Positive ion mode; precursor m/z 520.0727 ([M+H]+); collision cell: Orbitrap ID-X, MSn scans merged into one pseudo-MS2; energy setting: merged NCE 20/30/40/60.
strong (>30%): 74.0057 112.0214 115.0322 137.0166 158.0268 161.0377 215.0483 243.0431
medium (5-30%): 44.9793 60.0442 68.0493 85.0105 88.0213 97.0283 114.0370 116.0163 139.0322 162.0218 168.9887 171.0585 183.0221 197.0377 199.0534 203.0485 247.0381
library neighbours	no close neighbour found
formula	C16H21N7O7S3
precursor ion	C16H22N7O7S3+
rdbe	10
class	Lactams / Beta lactams
groups	carboxylic acid; amide; lactam; methoxy; primary amine; thioether
name	Cefminox
smiles	COC1(NC(=O)CSCC(N)C(=O)O)C(=O)N2C(C(=O)O)=C(CSc3nnnn3C)CSC21
